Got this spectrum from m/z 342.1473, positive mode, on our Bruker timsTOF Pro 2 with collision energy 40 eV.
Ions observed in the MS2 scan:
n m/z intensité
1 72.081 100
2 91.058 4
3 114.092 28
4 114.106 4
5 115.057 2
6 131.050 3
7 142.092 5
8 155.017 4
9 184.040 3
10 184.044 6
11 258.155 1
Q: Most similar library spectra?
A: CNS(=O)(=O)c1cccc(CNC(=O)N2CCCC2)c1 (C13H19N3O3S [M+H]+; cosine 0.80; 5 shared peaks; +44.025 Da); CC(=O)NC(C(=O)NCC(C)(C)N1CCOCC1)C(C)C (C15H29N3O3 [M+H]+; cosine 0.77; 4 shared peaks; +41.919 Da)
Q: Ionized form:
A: [M+H]+
Q: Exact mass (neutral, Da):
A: 341.1409
Q: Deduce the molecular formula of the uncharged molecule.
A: C15H23N3O4S
Q: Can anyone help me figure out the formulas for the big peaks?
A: 184.044 C8H10NO2S+; 155.017 C7H7O2S+; 114.092 C6H12NO+; 72.081 C4H10N+
Q: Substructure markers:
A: 72.081 = valine immonium
Q: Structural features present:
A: amide, sulfonamide, benzene ring
Q: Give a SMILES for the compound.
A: CNS(=O)(=O)c1cccc(CNC(=O)C(NC(C)=O)C(C)C)c1
